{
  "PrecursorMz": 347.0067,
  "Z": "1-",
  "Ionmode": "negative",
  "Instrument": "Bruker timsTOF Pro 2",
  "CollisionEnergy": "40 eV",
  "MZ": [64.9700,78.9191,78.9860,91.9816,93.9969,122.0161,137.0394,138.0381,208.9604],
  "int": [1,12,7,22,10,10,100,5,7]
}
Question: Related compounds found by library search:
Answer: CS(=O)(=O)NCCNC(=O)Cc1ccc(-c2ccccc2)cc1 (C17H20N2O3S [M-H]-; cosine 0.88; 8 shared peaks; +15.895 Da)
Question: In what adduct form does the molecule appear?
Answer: [M-H]-
Question: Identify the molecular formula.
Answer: C12H17BrN2O3S
Question: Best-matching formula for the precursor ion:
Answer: C12H16BrN2O3S-
Question: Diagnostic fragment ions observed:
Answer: 78.9191 = bromide
Question: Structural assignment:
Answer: Cc1ccc(CC(=O)NCCNS(C)(=O)=O)cc1Br
Question: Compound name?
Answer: 2-(3-bromo-4-methylphenyl)-N-(2-methanesulfonamidoethyl)acetamide
